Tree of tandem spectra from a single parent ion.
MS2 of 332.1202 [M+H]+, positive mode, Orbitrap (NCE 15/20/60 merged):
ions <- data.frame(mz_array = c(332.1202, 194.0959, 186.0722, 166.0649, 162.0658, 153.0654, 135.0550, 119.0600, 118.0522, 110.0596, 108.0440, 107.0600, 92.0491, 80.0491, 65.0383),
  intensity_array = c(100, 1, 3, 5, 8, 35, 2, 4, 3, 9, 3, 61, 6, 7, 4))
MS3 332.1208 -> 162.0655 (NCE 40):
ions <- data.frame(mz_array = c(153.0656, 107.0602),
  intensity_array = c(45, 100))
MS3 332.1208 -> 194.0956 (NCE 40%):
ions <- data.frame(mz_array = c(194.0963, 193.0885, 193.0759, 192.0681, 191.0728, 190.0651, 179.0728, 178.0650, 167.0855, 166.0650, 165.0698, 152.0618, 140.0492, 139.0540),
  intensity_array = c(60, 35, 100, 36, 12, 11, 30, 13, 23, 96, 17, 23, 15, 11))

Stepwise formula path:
C17H16F2N3O2+ -(C9H8F2O)-> C8H8N3O+
Molecular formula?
C17H15F2N3O2
Deduced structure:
CC(NC(=O)c1ccc2cncn2c1)c1cccc(OC(F)F)c1
